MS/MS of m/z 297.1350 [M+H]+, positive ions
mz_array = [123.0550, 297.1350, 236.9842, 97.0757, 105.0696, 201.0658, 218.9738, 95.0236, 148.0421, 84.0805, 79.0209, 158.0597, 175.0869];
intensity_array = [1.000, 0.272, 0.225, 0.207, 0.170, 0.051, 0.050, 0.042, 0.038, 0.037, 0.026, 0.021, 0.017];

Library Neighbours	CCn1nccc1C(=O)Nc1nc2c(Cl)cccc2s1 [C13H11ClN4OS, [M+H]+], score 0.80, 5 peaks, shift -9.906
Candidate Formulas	C16H16N4O2 (+1.3 ppm), C8H17F5N4O2 (+1.9 ppm), C10H22Cl2N6 (-1.9 ppm), C12H21FO7 (+2.0 ppm), C13H17FN4O3 (-2.5 ppm); 15 CHNOPSFCl formulas within 5 ppm
Formula	C16H16N4O2
Smiles	CCn1cc(C(=O)Nc2cc(-c3ncco3)ccc2C)cn1
Instrument	Orbitrap ID-X
Collision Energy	NCE 30%
